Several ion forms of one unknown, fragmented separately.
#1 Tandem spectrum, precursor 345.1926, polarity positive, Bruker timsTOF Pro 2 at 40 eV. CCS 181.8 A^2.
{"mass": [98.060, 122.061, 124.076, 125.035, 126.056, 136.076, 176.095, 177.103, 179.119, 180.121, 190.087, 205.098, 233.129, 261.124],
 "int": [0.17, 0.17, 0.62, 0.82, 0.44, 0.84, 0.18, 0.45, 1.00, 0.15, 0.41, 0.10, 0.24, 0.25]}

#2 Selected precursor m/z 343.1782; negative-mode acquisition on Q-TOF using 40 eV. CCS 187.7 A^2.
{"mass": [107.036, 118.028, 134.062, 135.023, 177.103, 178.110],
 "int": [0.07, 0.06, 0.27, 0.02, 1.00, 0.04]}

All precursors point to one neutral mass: 344.1853 from 345.1926 as [M+H]+, 344.1855 from 343.1782 as [M-H]-.
Formula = C18H24N4O3
Fragments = from the [M-H]- precursor, 177.103 C10H13N2O-; 134.062 C8H8NO-; 118.028 C7H4NO-
Smiles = CC(C)c1noc(CCC(=O)N2CCN(c3ccccc3O)CC2)n1
